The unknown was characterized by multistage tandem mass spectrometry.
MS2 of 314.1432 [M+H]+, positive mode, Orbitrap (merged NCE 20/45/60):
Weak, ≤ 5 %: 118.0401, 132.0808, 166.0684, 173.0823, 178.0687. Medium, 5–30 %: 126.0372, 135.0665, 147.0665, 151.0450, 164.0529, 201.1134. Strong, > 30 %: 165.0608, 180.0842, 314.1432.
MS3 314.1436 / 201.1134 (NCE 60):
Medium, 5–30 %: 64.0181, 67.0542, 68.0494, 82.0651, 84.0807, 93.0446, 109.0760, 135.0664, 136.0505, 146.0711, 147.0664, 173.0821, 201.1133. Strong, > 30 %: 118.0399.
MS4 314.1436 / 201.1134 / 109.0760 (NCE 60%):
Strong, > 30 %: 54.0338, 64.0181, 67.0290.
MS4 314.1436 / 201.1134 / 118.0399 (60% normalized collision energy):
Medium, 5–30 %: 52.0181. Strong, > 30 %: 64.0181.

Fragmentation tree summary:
C16H20N5S+, minus C5H7NS gives C11H13N4+, minus C5H9N gives C6H4N3+
1. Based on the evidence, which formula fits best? C16H19N5S
2. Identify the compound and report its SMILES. CCc1csc(C2CCCN(c3ncnc4[nH]ccc34)C2)n1
